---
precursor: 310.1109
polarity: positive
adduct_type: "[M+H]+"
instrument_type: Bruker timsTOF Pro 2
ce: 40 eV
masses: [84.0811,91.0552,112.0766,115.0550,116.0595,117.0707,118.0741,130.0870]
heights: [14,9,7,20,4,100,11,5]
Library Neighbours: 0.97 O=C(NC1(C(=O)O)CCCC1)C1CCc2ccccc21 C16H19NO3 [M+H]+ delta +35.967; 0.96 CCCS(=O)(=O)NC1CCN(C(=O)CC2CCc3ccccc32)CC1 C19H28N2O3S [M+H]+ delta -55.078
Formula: C15H19NO4S
Fragments: 117.0707 C9H9+, 115.0550 C9H7+, 112.0766 C6H10NO+, 91.0552 C7H7+, 84.0811 C5H10N+
Smiles: O=C(O)C1CCCN(S(=O)(=O)C2Cc3ccccc3C2)C1
